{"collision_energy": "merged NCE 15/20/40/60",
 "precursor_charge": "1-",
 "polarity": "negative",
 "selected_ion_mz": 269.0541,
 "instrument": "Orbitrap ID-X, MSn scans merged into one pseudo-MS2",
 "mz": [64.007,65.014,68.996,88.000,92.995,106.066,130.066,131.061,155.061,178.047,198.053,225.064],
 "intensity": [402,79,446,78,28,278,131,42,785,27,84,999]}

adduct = [M-H]-
formula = C12H9F3N2O2
fragments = 225.064 C11H8F3N2-; 155.061 C10H7N2-; 68.996 CF3-
rdbe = 8
smiles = Cc1cccc(-n2ncc(C(=O)O)c2C(F)(F)F)c1
